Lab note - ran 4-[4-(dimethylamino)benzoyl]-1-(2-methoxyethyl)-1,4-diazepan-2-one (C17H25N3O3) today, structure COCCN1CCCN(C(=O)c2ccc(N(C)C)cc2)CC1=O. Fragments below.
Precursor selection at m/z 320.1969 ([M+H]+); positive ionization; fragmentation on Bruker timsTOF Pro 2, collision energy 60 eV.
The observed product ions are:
mz=77.0386 int=33 <C6H5+> / mz=79.0542 int=18 <C6H7+> / mz=91.0542 int=23 <C7H7+> / mz=103.0546 int=8 <C8H7+> / mz=104.0498 int=16 <C7H6N+> / mz=105.0575 int=27 <C7H7N+> / mz=120.0811 int=35 <C8H10N+> / mz=148.0761 int=100 <C9H10NO+>
